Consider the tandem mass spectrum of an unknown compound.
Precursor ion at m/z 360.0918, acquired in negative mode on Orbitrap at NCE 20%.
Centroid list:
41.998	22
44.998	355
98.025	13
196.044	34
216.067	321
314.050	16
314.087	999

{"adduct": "[M+HCOO]-", "formula": "C17H17NO3S", "smiles": "CC(O)(CNC(=O)c1cc2ccccc2o1)Cc1ccsc1"}
